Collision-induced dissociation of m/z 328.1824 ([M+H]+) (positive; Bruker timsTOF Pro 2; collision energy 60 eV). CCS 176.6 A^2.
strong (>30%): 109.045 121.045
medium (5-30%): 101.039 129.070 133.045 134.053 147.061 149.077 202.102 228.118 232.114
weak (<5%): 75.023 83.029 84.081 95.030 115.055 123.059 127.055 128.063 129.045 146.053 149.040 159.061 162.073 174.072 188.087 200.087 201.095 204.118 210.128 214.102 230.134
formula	C19H22FN3O
groups	amide; benzene ring; pyrrolidine; pyrazole; aryl fluoride
smiles	C1CCC(Cn2cccn2)N1C(=O)C1(c2cccc(F)c2)CCC1
